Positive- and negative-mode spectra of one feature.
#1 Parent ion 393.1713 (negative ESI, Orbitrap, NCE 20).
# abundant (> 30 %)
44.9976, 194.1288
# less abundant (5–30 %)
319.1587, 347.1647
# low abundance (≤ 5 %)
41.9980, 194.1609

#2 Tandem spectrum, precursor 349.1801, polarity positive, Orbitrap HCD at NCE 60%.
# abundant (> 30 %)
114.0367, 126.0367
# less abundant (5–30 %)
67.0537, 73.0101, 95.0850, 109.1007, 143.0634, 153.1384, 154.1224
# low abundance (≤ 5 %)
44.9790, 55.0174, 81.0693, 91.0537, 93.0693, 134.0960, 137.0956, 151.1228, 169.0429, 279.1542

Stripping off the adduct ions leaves 348.1731 from 393.1713 as [M+HCOO]-, 348.1728 from 349.1801 as [M+H]+.
Formula: C16H24N6OS
Fragments: from the [M+HCOO]- precursor, 347.1647 C16H23N6OS-
Smiles: c1sc(CCNC(=O)CC2(Cn3cnnn3)CCCCC2)nc1C
